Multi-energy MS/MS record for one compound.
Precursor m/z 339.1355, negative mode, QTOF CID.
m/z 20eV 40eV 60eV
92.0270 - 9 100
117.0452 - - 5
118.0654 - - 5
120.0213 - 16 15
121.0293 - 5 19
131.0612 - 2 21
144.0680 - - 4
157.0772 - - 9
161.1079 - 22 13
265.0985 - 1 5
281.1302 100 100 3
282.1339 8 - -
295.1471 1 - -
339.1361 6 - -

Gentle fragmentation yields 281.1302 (C17H17N2O2-) as the main ion, while stronger fragmentation makes 92.0270 (C6H4O-) the main ion.
Question: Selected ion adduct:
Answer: [M-H]-
Question: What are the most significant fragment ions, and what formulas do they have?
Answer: 281.1302 C17H17N2O2-, 161.1079 C10H13N2-, 131.0612 C8H7N2-, 121.0293 C7H5O2-, 120.0213 C7H4O2-, 92.0270 C6H4O-
Question: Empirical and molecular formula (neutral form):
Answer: C19H20N2O4
Question: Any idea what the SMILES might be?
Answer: CN1CCCN(C(=O)c2ccc(OCC(=O)O)cc2)c2ccccc21
